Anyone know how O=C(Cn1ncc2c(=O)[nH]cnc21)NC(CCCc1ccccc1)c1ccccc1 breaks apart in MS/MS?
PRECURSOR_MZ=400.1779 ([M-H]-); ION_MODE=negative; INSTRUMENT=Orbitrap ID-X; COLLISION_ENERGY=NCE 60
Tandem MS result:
mz,intensity,formula
65.9981,11,
79.0298,17,
120.0200,35,C5H2N3O-
132.0200,17,C6H2N3O-
135.0309,37,C5H3N4O-
147.0309,100,C6H3N4O-
149.0465,16,C6H5N4O-
174.0180,57,C7H2N4O2-
